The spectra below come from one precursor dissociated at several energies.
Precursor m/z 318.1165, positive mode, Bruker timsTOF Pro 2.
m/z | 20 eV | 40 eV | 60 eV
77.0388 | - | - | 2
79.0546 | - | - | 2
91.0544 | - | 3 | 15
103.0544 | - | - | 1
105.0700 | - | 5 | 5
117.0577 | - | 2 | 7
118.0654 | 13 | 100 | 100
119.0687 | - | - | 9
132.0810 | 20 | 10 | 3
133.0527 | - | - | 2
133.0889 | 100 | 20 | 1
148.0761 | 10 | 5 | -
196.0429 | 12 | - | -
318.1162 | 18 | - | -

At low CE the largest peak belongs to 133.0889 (C9H11N+); by high CE, 118.0654 (C8H8N+) is largest.
1. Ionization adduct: [M+H]+
2. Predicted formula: C17H19NO3S
3. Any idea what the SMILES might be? COc1ccc(C)cc1S(=O)(=O)N1c2ccccc2CC1C
